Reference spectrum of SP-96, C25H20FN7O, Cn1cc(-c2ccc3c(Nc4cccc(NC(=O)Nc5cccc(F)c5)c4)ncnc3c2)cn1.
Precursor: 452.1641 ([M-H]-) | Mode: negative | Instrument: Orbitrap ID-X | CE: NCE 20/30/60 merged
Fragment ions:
110.0408:2 197.0826:3 224.0933:30 248.0931:2 272.0946:5 273.1009:5 299.1038:7 313.1196:4 315.1347:100 341.1139:15 452.1622:27
